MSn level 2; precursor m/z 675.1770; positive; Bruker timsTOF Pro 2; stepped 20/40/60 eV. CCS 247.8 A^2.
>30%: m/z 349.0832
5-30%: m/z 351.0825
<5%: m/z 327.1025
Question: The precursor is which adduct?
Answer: [2M+Na]+
Question: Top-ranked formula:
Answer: C14H18N2O5S
